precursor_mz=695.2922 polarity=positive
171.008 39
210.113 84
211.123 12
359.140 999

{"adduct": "[2M+Na]+", "neutral_mass": "336.1508", "formula": "C17H24N2O3S", "precursor_ion": "C34H48N4NaO6S2+", "smiles": "O=C(CS(=O)(=O)CCC)N1CCN(CC2CC2)c2ccccc21", "name": "1-[4-(cyclopropylmethyl)-1,2,3,4-tetrahydroquinoxalin-1-yl]-2-(propane-1-sulfonyl)ethan-1-one", "instrument": "Bruker timsTOF Pro 2", "collision_energy": "60 eV", "ccs": "267.7"}
